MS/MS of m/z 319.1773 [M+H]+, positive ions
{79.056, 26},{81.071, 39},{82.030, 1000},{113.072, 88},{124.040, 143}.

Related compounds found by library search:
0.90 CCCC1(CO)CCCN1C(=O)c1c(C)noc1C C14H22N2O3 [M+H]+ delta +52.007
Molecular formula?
C16H22N4O3
Which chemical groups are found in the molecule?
amide
Annotation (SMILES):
c1(CC2CCC(NC(=O)c3c(C)noc3C)C2)nnc(CC)o1
Which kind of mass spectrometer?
Bruker timsTOF Pro 2
Which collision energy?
60 eV
CCS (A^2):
178.0
